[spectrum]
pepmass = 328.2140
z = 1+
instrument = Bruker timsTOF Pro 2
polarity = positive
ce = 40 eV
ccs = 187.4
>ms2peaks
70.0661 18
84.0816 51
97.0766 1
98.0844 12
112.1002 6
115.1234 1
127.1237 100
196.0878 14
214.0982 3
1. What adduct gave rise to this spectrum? [M+H]+
2. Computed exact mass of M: 327.2059
3. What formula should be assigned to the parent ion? C18H26N5O+
4. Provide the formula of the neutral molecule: C18H25N5O
5. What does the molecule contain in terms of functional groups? amide; tertiary amine; benzene ring; piperazine; pyrazole
6. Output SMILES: CCN1CCN(CCC(=O)Nc2ccn(-c3ccccc3)n2)CC1
